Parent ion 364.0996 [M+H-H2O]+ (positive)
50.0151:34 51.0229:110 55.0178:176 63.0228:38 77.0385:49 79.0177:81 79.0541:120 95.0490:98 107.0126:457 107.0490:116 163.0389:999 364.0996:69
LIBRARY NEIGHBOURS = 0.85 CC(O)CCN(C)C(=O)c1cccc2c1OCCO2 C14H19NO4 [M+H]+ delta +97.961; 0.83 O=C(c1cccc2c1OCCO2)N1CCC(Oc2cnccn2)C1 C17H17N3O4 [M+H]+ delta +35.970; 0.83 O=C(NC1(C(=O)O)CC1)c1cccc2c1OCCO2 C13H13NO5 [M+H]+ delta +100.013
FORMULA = C21H19NO4S
SMILES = O=C(NCC(O)c1ccc(-c2cccs2)cc1)c1cccc2c1OCCO2
INSTRUMENT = Orbitrap ID-X, MSn scans merged into one pseudo-MS2
COLLISION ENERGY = merged NCE 20/30/40/60
